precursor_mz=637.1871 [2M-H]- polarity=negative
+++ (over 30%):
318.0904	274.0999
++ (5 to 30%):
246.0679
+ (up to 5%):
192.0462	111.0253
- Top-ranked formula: C15H14FN3O4
- Parent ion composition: C30H27F2N6O8-
- Fragment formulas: 274.0999 C14H13FN3O2-, 246.0679 C12H9FN3O2-
- Proposed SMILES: Cn1ncc(C(=O)O)c1C(=O)NC1CCOc2ccc(F)cc21
- Instrument: Bruker timsTOF Pro 2
- CE: 40 eV
- CCS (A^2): 238.2
